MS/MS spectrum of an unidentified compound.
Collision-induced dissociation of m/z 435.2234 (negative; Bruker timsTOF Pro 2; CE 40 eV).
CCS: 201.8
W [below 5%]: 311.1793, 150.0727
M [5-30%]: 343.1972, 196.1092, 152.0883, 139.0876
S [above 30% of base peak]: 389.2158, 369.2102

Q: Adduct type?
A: [M+HCOO]-
Q: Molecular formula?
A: C18H29F3N4O2
Q: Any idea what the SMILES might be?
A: CNC(=O)CN1CCC(NC(=O)N2CCC(C(F)(F)F)C3(CCC3)C2)CC1
